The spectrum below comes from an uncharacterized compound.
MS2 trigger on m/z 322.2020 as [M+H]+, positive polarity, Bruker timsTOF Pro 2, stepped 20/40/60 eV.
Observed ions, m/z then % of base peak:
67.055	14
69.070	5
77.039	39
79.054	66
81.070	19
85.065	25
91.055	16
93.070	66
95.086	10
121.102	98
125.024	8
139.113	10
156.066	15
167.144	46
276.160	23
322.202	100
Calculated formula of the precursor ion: C18H28NO4+. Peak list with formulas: 121.102 C9H13+; 93.070 C7H9+; 79.054 C6H7+. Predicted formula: C18H27NO4. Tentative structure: CCOC1CC(N(C)Cc2cc(=O)c(O)co2)C12CCCCC2.
